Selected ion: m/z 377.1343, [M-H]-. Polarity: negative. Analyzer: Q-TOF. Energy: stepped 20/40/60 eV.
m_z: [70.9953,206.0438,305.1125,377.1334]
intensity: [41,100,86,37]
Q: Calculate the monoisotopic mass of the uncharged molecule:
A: 378.1413
Q: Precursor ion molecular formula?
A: C19H22FN2O3S-
Q: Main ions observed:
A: 305.1125 C16H18FN2OS-; 206.0438 C11H9FNS-
Q: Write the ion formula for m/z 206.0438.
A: C11H9FNS-
Q: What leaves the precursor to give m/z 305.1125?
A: C3H4O2
Q: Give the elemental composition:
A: C19H23FN2O3S
Q: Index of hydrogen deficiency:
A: 9
Q: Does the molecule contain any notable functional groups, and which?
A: carboxylic acid; amide; benzene ring; thiazole; aryl fluoride
Q: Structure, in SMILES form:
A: Cc1nc(Cc2ccc(F)cc2)sc1C(=O)N(CCC(=O)O)CC(C)C
